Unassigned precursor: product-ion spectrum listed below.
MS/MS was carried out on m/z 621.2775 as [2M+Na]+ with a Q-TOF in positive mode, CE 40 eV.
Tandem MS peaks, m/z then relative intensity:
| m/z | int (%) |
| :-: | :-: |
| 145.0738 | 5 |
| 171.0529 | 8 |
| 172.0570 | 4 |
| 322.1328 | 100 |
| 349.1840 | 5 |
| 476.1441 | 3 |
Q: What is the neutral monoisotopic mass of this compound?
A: 299.1434
Q: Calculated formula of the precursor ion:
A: C34H36F2N6NaO2+
Q: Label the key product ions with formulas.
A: 322.1328 C17H18FN3NaO+, 171.0529 C8H8N2NaO+, 145.0738 C7H10N2Na+
Q: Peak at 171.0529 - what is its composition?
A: C8H8N2NaO+
Q: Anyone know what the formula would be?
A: C17H18FN3O
Q: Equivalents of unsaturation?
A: 10
Q: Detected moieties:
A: urea; benzene ring; pyridine; aryl fluoride
Q: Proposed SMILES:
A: Cc1ccc(CNC(=O)NC2CCc3ccc(F)cc32)nc1
